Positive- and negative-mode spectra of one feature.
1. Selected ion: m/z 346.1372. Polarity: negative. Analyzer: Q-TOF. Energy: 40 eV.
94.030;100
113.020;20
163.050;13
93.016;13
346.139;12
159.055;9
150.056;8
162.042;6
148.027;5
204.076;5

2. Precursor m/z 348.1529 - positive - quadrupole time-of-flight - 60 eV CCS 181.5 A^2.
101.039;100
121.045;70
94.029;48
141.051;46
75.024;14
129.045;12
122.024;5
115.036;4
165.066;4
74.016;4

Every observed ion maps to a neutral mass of 347.1445 from 346.1372 as [M-H]-; 347.1456 from 348.1529 as [M+H]+.
Q: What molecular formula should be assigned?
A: C18H19F2N3O2
Q: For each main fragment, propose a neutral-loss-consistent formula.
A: from the [M+H]+ precursor, 141.051 C8H7F2+, 129.045 C8H5N2+, 122.024 C6H4NO2+, 121.045 C8H6F+, 101.039 C8H5+
Q: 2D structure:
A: c1(F)cc(F)ccc1C(C)N1CCN(C(=O)c2cccc(=O)[nH]2)CC1
